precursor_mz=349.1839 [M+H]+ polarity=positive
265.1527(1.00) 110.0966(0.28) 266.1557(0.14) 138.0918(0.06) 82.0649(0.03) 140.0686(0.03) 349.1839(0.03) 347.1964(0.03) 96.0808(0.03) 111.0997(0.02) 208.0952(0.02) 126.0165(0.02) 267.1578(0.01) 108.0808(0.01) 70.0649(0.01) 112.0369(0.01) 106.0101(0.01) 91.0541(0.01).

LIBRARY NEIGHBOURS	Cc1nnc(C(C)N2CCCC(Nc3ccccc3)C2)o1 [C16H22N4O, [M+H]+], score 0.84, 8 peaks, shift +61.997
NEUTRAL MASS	348.1773
CANDIDATE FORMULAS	C15H23F3N4O2 (-2.0 ppm), C12H24N6O6 (+2.6 ppm), C12H24F4N4O3 (-5.3 ppm), C17H32O3S2 (-7.6 ppm), C17H30Cl2N2O (+8.9 ppm); 46 CHNOPSFCl formulas within 10 ppm
FORMULA	C15H23F3N4O2
PRECURSOR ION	C15H24F3N4O2+
FRAGMENTS	265.1527 C12H20F3N2O+; 138.0918 C8H12NO+; 110.0966 C7H12N+
SMILES	CCN(CC(F)(F)F)C(=O)C1CCCN(C(C)c2nnc(C)o2)C1
NAME	N-ethyl-1-[1-(5-methyl-1,3,4-oxadiazol-2-yl)ethyl]-N-(2,2,2-trifluoroethyl)piperidine-3-carboxamide
INSTRUMENT	Bruker timsTOF Pro 2
COLLISION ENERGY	20/40/60 eV combined
CCS	177.0
